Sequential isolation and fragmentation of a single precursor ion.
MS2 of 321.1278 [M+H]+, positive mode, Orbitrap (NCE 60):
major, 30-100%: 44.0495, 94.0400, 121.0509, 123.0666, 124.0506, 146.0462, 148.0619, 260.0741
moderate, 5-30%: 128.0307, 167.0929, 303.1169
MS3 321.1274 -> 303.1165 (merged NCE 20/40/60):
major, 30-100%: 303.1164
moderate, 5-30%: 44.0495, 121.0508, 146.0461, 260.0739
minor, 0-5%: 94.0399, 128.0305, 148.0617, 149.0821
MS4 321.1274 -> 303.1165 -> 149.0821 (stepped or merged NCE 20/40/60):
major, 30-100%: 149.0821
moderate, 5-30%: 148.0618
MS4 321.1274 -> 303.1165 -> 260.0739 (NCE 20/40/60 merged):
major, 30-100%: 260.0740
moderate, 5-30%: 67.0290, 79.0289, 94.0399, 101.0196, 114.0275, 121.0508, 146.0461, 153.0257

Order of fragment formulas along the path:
C14H15F2N6O+ -(H2O)-> C14H13F2N6+ -(C2H5N)-> C12H8F2N5+
Proposed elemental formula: C14H14F2N6O
Deduced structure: Cn1ncc2c(NCCO)nc(Nc3ccc(F)c(F)c3)nc21
